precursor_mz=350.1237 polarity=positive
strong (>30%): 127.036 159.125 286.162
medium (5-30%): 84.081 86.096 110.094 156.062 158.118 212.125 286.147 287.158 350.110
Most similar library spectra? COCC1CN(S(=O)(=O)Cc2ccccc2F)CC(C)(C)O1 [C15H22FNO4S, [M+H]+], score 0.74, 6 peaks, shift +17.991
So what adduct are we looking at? [M+H]+
Which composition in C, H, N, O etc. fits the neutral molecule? C15H21F2NO4S
Top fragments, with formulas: 159.125 C8H17NO2+, 158.118 C8H16NO2+, 127.036 C7H5F2+, 86.096 C5H12N+, 84.081 C5H10N+
Putative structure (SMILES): COCC1CN(S(=O)(=O)Cc2c(F)cccc2F)CC(C)(C)O1
MS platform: Bruker timsTOF Pro 2
CE: 20 eV
Collision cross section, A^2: 170.8
